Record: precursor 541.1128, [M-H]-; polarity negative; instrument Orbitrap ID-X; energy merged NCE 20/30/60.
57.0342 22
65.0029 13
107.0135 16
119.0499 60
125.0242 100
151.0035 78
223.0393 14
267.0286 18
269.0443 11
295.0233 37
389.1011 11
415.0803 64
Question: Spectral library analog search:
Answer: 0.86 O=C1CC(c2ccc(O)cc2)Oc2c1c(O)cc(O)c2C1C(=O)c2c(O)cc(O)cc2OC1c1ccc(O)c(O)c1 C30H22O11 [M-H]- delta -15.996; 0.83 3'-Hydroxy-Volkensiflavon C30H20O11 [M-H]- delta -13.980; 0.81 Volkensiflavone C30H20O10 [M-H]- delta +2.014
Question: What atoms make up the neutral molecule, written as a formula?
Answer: C30H22O10
Question: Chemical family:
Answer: Biflavonoids and polyflavonoids
Question: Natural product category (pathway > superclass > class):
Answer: Shikimates and Phenylpropanoids; Flavonoids; Flavanones
Question: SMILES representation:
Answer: c1cc(C2Oc3cc(O)cc(O)c3C(=O)C2c2c(O)cc(O)c3c2OC(c2ccc(O)cc2)CC3=O)ccc1O
